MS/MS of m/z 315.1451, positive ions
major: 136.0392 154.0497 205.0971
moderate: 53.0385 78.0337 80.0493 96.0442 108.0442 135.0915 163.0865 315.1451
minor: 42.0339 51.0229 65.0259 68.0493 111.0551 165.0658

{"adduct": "[M+H]+", "formula": "C16H18N4O3", "precursor_ion": "C16H19N4O3+", "groups": "amide; pyridine; pyrrolidine", "smiles": "Cc1ccc(OC2CCN(C(=O)c3cccn(C)c3=O)C2)nn1", "instrument": "Orbitrap ID-X, MSn scans merged into one pseudo-MS2", "collision_energy": "NCE 20/30/40/60 merged"}
